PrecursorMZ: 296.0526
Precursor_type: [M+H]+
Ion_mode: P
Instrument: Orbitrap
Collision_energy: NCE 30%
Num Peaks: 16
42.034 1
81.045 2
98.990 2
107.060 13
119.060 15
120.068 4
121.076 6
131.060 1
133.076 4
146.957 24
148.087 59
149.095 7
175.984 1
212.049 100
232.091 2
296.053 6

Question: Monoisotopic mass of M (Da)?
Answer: 295.0449
Question: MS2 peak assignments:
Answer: 212.049 C8H10N3O2S+, 149.095 C8H11N3+, 148.087 C8H10N3+, 146.957 C4H3O2S2+, 133.076 C8H9N2+, 121.076 C7H9N2+, 119.060 C7H7N2+, 107.060 C6H7N2+
Question: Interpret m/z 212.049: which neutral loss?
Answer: C4H4S
Question: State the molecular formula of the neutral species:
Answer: C12H13N3O2S2
Question: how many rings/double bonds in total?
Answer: 8
Question: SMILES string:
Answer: O=S(=O)(c1cccs1)N1CCC(c2cnccn2)C1
